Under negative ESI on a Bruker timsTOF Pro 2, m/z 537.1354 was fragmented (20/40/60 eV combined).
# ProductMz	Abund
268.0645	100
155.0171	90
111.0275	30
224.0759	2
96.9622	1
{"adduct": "[2M-H]-", "neutral_mass": "269.0722", "formula": "C12H15NO4S", "precursor_ion": "C24H29N2O8S2-", "fragments": "268.0645 C12H14NO4S-, 111.0275 C6H7S-", "smiles": "Cc1cc(C(=O)N2CCOCC2C(=O)O)c(C)s1"}
